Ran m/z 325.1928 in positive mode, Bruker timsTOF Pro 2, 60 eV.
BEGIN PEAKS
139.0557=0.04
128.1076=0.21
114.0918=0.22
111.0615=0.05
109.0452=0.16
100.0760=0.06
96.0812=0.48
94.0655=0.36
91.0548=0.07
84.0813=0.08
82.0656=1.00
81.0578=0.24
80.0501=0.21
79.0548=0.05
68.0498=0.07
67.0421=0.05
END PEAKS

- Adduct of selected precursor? [M+H]+
- Candidate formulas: C17H25FN2O3 (+1.9 ppm), C15H30FO4P (-3.2 ppm), C12H26ClFN6O (+4.5 ppm), C15H25ClN6 (+8.0 ppm); 26 CHNOPSFCl formulas within 10 ppm
- Give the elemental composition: C17H25FN2O3
- Determine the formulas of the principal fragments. 114.0918 C6H12NO+; 96.0812 C6H10N+; 94.0655 C6H8N+; 82.0656 C5H8N+; 81.0578 C5H7N+
- Annotation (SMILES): C(=O)(COc1cc(C)ccc1F)N(C)CC1CC(OC)CN1C
